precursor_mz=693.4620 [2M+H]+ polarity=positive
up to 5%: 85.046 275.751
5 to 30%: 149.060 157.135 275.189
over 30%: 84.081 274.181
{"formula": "C20H30N2O3", "groups": "amide, benzene ring", "smiles": "CCNC(=O)C1(NC(=O)CCOc2ccc(C(C)C)cc2)CCCC1", "instrument": "Bruker timsTOF Pro 2", "collision_energy": "60 eV", "ccs": "266.5"}
